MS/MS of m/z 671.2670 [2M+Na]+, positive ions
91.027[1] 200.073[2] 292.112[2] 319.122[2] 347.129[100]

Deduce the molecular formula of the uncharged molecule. C18H17FN4O. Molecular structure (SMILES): c1cc(C)cc(C(=O)Nc2nnn(Cc3ccccc3F)c2C)c1. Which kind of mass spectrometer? Bruker timsTOF Pro 2. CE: 20/40/60 eV combined. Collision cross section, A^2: 269.7.
